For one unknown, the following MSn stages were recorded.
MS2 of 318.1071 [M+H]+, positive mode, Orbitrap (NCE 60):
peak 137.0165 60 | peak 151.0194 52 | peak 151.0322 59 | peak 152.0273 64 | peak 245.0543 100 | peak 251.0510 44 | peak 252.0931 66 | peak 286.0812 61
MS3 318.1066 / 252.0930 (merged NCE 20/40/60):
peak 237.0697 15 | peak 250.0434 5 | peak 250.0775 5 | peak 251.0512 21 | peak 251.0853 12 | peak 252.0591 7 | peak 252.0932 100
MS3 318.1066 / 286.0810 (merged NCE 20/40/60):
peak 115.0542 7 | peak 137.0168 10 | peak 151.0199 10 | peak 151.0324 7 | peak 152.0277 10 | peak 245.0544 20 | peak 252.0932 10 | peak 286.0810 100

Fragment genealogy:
C16H17FN3OS+, minus CH4O gives C15H13FN3S+
Question: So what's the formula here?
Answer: C16H16FN3OS
Question: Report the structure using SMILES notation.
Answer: COC(C)(CNc1nc2cnccc2s1)c1ccccc1F
